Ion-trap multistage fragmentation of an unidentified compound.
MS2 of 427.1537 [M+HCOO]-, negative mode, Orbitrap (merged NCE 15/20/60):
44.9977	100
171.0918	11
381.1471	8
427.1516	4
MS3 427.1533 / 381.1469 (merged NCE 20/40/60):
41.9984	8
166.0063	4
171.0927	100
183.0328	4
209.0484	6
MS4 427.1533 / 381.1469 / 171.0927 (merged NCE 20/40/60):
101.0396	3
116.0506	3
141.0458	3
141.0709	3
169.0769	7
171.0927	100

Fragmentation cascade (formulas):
C22H24ClN4O3-, minus CH2O2 gives C21H22ClN4O-, minus C10H11ClN2O gives C11H11N2-
formula	C21H23ClN4O
smiles	Cc1nn(CCNC(=O)NCc2ccc(Cl)cc2)c(C)c1-c1ccccc1
